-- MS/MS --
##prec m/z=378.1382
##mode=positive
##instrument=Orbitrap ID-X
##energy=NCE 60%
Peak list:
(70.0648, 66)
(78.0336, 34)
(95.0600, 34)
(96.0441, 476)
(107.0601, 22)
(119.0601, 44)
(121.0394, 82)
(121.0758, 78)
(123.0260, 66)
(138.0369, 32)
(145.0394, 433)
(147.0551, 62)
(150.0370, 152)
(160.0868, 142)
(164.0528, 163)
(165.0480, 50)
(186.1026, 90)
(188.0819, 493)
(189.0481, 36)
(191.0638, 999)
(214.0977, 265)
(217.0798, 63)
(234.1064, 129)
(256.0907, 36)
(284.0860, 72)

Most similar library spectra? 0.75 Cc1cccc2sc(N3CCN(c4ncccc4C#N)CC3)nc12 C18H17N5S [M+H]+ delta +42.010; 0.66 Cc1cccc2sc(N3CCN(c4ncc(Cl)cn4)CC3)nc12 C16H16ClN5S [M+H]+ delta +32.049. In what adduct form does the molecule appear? [M+H]+. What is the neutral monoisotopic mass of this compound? 377.1310. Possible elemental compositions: C20H19N5OS (-0.3 ppm), C10H23ClF2N7O2P (+0.5 ppm), C14H22Cl2FN7 (+3.0 ppm); 50 CHNOPSFCl formulas within 5 ppm. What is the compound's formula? C20H19N5OS. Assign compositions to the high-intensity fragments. 214.0977 C12H12N3O+, 191.0638 C10H11N2S+, 188.0819 C10H10N3O+, 150.0370 C8H8NS+, 145.0394 C8H5N2O+. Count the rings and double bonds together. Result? 14. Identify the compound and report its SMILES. Cc1cccc2sc(N3CCN(c4cc(=O)n5ccccc5n4)CC3)nc12.
